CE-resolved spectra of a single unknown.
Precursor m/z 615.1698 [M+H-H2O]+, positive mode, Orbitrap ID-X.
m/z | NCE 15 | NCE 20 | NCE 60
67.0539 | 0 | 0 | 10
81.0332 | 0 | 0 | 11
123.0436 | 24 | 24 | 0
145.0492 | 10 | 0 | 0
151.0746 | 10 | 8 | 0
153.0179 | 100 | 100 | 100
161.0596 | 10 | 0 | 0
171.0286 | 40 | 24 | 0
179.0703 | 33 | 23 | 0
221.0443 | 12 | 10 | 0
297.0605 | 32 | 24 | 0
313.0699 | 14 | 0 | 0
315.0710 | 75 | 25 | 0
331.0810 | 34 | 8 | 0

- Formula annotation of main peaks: 331.0810 C17H15O7+; 315.0710 C13H15O9+; 313.0699 C17H13O6+; 297.0605 C13H13O8+; 221.0443 C11H9O5+; 179.0703 C10H11O3+; 171.0286 C7H7O5+; 153.0179 C7H5O4+
- From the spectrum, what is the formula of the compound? C30H32O15
- What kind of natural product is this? Terpenoids; Monoterpenoids; Pinane monoterpenoids
- In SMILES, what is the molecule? CC12CC3(O)OC(O1)C1(COC(=O)c4ccccc4)C3CC21OC1OC(COC(=O)c2cc(O)c(O)c(O)c2)C(O)C(O)C1O
- Substance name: galloylpaeoniflorin
- Producer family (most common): Paeoniaceae
